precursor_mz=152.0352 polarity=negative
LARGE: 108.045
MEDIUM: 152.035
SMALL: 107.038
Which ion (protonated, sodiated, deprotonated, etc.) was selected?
[M-H]-
Formula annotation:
C7H7NO3
Neutral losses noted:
CO2 (carbon dioxide) to 108.045
Which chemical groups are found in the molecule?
carboxylic acid; pyridine
Connectivity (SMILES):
Cc1c[nH]cc(C(=O)O)c1=O
Instrument:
Orbitrap ID-X
Which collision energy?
NCE 30%
